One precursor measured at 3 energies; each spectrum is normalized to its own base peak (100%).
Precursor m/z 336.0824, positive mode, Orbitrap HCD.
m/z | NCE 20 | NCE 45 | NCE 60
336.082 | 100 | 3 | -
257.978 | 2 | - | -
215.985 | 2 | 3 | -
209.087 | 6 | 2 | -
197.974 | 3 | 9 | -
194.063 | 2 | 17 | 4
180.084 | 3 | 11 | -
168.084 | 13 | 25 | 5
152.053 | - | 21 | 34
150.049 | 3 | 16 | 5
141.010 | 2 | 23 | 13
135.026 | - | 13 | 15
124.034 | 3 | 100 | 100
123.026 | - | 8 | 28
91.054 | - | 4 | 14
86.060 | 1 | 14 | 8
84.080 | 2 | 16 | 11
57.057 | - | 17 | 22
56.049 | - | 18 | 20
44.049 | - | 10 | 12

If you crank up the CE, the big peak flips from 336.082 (C17H19ClNO2S+) to 124.034 (C7H8S+).
adduct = [M+H]+
fragments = 194.063 C10H12NOS+, 180.084 C10H14NS+, 168.084 C9H14NS+, 152.053 C8H10NS+, 150.049 C9H10S+, 141.010 C7H6ClO+, 135.026 C8H7S+, 124.034 C7H8S+
formula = C17H18ClNO2S
smiles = c1(OCC(=O)N2CCC(c3ccsc3)CC2)ccc(Cl)cc1
